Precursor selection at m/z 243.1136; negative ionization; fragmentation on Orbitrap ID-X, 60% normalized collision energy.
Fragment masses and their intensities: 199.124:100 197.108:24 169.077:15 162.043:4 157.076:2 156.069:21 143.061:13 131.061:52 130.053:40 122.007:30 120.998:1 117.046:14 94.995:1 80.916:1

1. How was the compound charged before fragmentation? [M-H]-
2. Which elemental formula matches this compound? C14H16N2O2
3. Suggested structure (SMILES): O=C(O)C1CCCCC1c1nc2ccccc2[nH]1
